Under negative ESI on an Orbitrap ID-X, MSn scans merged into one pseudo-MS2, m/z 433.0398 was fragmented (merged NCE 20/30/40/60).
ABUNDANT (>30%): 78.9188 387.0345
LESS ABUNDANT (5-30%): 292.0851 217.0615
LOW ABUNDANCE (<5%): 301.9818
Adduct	[M+HCOO]-
Neutral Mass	388.0423
Formula	C18H17BrN2O3
Fragments	387.0345 C18H16BrN2O3-; 301.9818 C14H9BrNO2-; 292.0851 C17H12N2O3-; 217.0615 C11H9N2O3-; 78.9188 Br-
Rdbe	11
Groups	amide, lactam, methoxy, benzene ring, aryl bromide
Smiles	C1CC(=O)N(c2ccc(NC(=O)c3cccc(Br)c3)cc2OC)C1
